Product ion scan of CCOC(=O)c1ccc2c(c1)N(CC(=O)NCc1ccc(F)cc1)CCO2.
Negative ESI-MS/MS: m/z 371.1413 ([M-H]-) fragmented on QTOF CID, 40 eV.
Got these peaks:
192.066 999 C10H10NO3-
173.048 515 C10H7NO2-
147.069 510 C9H9NO-
220.098 406 C12H14NO3-
190.051 352 C10H8NO3-
246.078 329 C13H12NO4-
118.029 296
218.046 291 C11H8NO4-
162.019 289
148.076 207 C9H10NO-
179.058 206 C9H9NO3-
164.035 129
150.020 122
206.082 111 C11H12NO3-
119.036 99
218.082 91 C12H12NO3-
CCS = 191.8
